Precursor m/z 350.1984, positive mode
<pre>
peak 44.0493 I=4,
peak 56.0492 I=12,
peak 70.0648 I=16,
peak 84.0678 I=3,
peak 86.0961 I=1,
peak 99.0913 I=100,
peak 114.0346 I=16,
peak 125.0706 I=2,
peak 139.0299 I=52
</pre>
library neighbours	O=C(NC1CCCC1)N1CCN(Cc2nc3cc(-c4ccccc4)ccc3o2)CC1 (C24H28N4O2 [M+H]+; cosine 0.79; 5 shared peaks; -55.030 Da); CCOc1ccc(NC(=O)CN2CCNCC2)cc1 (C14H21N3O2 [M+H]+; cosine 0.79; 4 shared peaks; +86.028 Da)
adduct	[M+H]+
neutral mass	349.1914
formula	C17H24FN5O2
smiles	O=C(CN1CCN(C(=O)Nc2ccc(F)cn2)CC1)N1CCCCC1
instrument	Orbitrap ID-X
collision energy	NCE 60
